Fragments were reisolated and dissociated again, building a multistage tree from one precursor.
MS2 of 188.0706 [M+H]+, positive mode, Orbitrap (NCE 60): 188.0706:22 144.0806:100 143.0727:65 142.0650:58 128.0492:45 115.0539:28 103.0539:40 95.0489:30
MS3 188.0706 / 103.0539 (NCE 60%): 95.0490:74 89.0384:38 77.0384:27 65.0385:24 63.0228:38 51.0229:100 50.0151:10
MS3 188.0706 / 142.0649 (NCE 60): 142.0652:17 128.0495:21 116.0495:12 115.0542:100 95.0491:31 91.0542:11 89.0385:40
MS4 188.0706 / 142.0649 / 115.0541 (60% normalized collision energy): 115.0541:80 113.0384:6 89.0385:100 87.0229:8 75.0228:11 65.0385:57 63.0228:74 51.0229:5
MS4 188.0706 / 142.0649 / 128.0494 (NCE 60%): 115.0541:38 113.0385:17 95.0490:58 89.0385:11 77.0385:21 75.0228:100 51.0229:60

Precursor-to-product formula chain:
C11H10NO2+, minus CH2O2 gives C10H8N+, minus CHN gives C9H7+
C11H10NO2+, minus CH2O2 gives C10H8N+, minus CH2 gives C9H6N+
Give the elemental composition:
C11H9NO2
Compound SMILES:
Cc1ccc2cc(C(=O)O)ccc2n1
